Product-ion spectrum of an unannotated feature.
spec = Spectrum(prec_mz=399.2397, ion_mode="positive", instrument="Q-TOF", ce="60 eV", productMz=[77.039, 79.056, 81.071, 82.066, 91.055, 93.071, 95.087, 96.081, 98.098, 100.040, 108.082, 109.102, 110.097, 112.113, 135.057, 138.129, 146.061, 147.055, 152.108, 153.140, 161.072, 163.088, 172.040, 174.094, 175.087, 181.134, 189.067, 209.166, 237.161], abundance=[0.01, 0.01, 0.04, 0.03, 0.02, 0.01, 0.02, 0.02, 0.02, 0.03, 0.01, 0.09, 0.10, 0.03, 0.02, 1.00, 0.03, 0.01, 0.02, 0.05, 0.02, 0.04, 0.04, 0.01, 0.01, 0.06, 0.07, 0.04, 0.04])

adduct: [M+H]+
formula: C22H30N4O3
smiles: CCOc1ccc(-c2noc(CCC(=O)N3CCC4(CCNCC4)CC3)n2)cc1
